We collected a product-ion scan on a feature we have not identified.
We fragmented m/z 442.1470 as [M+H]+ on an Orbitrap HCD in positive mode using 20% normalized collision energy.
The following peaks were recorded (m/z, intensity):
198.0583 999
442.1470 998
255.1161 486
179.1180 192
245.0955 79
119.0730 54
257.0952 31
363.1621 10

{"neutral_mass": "441.1392", "precursor_ion": "C19H28N3O5S2+", "formula": "C19H27N3O5S2", "smiles": "CN(CCOc1ccc(NS(C)(=O)=O)cc1)CCc1ccc(NS(C)(=O)=O)cc1", "name": "Dofetilide"}
